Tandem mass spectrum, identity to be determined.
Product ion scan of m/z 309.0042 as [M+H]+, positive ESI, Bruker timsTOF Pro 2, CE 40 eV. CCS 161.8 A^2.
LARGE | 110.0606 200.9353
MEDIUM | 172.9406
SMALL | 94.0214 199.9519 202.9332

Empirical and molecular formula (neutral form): C13H10BrFN2O
Deduced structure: Cc1cc(NC(=O)c2c(F)cccc2Br)ccn1
